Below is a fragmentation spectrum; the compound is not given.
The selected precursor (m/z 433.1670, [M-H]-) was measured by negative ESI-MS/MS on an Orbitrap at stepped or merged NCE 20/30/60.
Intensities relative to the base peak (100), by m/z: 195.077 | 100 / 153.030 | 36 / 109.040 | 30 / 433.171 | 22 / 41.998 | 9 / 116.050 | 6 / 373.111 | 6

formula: C24H23FN4O3
groups: ester, urea, benzene ring, pyrazole, aryl fluoride
smiles: CC1=C(C(=O)OC(C)C)C(c2cn(-c3ccccc3)nc2-c2ccc(F)cc2)NC(=O)N1
